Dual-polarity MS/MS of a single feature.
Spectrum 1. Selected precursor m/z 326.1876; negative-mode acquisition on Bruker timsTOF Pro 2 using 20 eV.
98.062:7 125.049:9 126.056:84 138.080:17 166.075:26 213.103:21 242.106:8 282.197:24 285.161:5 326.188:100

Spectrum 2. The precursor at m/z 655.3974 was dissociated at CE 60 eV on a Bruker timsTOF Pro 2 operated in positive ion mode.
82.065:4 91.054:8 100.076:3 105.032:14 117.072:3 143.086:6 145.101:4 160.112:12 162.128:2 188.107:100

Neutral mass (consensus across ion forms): 327.1949 from 326.1876 as [M-H]-; 327.1951 from 655.3974 as [2M+H]+
Question: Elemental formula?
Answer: C19H25N3O2
Question: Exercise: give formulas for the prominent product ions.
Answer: from the [M-H]- precursor, 282.197 C18H24N3-; 242.106 C14H14N2O2-; 166.075 C8H10N2O2-; 138.080 C7H10N2O-; 98.062 C5H8NO-
Question: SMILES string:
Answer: Cc1noc(C(C)C)c1NC(=O)N1CCCCC1c1ccccc1
